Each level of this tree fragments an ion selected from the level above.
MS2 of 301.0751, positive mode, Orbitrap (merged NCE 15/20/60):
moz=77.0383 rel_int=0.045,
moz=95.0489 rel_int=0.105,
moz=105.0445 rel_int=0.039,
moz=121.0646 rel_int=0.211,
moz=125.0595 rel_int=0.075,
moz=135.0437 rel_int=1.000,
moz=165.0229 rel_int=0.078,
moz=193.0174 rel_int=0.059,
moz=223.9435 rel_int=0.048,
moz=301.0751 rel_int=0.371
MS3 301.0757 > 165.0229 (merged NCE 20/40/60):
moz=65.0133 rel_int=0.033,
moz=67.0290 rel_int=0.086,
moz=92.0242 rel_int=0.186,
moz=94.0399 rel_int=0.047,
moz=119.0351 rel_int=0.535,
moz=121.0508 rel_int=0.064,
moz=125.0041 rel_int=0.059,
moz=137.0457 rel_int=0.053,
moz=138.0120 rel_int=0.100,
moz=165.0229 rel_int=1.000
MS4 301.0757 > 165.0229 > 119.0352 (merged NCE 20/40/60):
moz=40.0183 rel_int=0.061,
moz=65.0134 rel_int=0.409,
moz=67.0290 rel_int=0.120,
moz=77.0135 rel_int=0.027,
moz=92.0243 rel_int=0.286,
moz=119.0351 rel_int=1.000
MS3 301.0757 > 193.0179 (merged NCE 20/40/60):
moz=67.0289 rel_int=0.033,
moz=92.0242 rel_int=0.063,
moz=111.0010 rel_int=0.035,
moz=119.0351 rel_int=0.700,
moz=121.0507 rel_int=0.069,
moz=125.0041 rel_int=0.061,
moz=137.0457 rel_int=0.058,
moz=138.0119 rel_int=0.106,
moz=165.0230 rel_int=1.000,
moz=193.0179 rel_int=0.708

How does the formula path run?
C14H13N4O2S+ -(C8H8O2)-> C6H5N4S+ -(CH2S)-> C5H3N4+
C14H13N4O2S+ -(C7H8O)-> C7H5N4OS+
So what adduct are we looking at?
[M+H]+
Formula:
C14H12N4O2S
Canonical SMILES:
COc1ccc(C(=O)CSc2ncnc3nc[nH]c23)cc1
